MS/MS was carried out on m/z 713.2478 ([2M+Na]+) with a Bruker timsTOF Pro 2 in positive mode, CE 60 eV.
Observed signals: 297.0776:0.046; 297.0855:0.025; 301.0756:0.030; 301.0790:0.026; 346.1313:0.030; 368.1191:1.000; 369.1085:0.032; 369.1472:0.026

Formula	C18H17F2N3O2
Smiles	CCNC(=O)N1CCc2ccc(NC(=O)c3cc(F)cc(F)c3)cc21
Name	6-(3,5-difluorobenzamido)-N-ethyl-2,3-dihydro-1H-indole-1-carboxamide
